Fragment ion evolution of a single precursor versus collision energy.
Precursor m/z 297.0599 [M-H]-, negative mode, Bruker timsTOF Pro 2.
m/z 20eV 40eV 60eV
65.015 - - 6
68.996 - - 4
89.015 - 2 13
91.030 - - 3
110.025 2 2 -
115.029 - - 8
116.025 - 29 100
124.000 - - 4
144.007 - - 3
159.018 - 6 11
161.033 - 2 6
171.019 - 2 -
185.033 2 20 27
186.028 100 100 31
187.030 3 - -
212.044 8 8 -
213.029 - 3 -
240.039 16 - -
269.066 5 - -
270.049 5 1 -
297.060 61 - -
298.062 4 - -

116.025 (C6H2N3-) becomes the base peak at high energy, while 186.028 (C7H3F3N3-) holds that role at low energy.
1. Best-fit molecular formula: C12H9F3N4O2
2. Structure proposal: CN1C(=O)CC(Nc2nc(C(F)(F)F)ccc2C#N)C1=O
